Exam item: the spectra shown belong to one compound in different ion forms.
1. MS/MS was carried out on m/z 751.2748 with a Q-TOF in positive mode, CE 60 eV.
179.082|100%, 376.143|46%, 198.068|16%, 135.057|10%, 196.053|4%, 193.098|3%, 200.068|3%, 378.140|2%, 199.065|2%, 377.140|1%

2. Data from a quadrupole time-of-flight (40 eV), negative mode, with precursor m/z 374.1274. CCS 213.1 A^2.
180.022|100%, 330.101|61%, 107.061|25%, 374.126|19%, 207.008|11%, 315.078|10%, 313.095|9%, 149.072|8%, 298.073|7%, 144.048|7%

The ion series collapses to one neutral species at 375.1338 from 751.2748 as [2M+H]+, 375.1347 from 374.1274 as [M-H]-.
Q: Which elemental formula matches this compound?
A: C19H22ClN3O3
Q: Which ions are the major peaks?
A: from the [M-H]- precursor, 330.101 C17H17ClN3O2-, 298.073 C16H13ClN3O-, 180.022 C9H7ClNO-, 149.072 C8H9N2O-, 107.061 C6H7N2-
Q: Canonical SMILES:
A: COc1cc2c(cc1Cl)CN(C(=O)c1n[nH]c3c1CC(C)OC3C)CC2
